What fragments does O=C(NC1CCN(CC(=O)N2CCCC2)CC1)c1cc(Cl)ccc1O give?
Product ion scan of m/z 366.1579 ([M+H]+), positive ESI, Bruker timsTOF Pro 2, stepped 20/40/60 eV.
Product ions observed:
mass = [70.0655, 84.0811, 96.0815, 98.0972, 99.0002, 113.1082, 126.9952, 154.9903, 195.1502, 212.1762, 224.0481, 267.0899, 366.1590]
abundance = [37.1, 3.6, 9.6, 2.1, 2.6, 34.8, 3.7, 32.1, 5.9, 8.4, 16.9, 40.3, 100.0]
